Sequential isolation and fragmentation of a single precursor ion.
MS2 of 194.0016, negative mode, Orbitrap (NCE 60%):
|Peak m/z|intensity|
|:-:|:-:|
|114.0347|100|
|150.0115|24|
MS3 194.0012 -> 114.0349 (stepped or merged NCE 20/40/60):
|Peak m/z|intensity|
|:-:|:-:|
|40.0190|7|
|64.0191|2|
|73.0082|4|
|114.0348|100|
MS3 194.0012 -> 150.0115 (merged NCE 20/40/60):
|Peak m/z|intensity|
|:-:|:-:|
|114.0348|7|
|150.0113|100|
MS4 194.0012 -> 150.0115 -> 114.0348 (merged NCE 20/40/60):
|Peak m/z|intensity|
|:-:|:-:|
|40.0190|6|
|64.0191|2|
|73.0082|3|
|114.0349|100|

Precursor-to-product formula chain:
C9H5ClNO2- -(CHClO2)-> C8H4N-
C9H5ClNO2- -(CO2)-> C8H5ClN- -(ClH)-> C8H4N-
- Ion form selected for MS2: [M-H]-
- What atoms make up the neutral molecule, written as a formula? C9H6ClNO2
- Annotation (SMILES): O=C(O)c1cc2cc(Cl)ccc2[nH]1
- What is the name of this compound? 5-Chloroindole-2-carboxylic acid
